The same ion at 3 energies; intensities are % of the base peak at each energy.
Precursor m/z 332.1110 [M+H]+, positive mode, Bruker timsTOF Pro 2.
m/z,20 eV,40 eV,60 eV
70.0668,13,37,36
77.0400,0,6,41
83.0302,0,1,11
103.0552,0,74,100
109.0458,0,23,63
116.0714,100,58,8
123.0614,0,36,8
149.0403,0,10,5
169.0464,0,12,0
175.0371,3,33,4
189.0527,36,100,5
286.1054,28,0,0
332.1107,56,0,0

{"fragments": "286.1054 C14H15F3NO2+; 189.0527 C9H8F3O+; 175.0371 C8H6F3O+; 169.0464 C9H7F2O+; 116.0714 C5H10NO2+; 70.0668 C4H8N+", "formula": "C15H16F3NO4", "smiles": "O=C(O)C1CCCN1C(=O)CCc1ccccc1OC(F)(F)F"}
